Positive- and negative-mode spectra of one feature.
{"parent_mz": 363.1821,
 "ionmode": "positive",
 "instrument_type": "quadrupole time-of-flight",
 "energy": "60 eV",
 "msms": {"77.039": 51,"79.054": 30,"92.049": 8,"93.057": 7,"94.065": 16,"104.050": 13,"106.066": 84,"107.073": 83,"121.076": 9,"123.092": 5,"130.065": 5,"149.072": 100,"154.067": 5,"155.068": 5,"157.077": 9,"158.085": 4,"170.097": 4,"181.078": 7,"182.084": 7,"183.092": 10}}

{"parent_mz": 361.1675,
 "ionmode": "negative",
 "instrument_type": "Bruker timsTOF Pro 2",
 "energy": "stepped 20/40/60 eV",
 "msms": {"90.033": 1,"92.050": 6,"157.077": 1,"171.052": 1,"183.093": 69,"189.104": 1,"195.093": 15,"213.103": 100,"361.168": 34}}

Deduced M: 362.1748 from 363.1821 as [M+H]+, 362.1748 from 361.1675 as [M-H]-.
- Which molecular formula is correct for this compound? C21H22N4O2
- Main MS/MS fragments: from the [M+H]+ precursor, 149.072 C8H9N2O+, 107.073 C7H9N+, 106.066 C7H8N+, 79.054 C6H7+, 77.039 C6H5+
- SMILES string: Cc1cncc(CNC(=O)C2CCOC2c2cnn(-c3ccccc3)c2)c1
